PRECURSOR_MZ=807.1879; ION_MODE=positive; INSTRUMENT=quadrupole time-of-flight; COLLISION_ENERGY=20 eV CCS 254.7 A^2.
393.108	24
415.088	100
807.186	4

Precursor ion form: [2M+Na]+. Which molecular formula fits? C19H15F3N2O4.
